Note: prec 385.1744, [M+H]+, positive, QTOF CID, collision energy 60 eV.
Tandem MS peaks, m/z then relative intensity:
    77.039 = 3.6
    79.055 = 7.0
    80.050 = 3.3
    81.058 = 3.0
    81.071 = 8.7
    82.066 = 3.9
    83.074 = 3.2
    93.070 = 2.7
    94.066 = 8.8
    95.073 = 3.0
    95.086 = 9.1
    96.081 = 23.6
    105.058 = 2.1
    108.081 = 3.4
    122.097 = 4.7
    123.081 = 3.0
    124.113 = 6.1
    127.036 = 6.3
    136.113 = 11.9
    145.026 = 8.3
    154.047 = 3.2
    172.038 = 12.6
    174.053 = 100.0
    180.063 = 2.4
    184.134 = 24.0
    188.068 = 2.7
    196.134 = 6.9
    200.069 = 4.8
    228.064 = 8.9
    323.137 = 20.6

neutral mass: 384.1661
precursor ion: C19H24F3N2O3+
fragments: 323.137 C17H18F3N2O+, 228.064 C11H9F3NO+, 184.134 C10H18NO2+, 174.053 C8H7F3N+, 172.038 C8H5F3N+, 96.081 C6H10N+, 95.086 C7H11+, 94.066 C6H8N+
formula: C19H23F3N2O3
rdbe: 8
groups: carboxylic acid; lactam; tertiary amine; benzene ring; piperidine; trifluoromethyl
smiles: O=C(O)CCC1CCCN(C2CCN(c3ccc(C(F)(F)F)cc3)C2=O)C1
